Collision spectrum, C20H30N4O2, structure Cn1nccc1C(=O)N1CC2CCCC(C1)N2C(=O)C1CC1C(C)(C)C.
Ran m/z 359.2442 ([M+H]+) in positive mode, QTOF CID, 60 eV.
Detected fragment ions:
m/z	rel_int
69.034	2
81.045	3
83.086	3
91.054	4
109.040	100
110.096	6
153.104	5
235.155	6
